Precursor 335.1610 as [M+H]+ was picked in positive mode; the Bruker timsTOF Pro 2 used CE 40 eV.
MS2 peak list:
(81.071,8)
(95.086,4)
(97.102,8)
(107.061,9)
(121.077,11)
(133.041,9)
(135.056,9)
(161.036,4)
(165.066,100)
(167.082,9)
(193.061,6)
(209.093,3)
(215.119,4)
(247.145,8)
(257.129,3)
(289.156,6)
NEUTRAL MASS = 334.1529
FRAGMENTS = 165.066 C8H9N2O2+; 121.077 C7H9N2+; 107.061 C6H7N2+
FORMULA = C17H22N2O5
RDBE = 8
SMILES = COC(=O)Nc1ccc(NC(=O)CC2(C(=O)O)CCCCC2)cc1
